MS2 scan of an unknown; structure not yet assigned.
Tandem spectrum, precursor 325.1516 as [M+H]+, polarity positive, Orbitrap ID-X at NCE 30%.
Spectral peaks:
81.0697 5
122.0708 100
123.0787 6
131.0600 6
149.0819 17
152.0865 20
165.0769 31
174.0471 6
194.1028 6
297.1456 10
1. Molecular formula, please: C15H16N8O
2. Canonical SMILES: O=C(Cn1nnc(-c2ccccc2)n1)NC1CCc2ncnn2C1
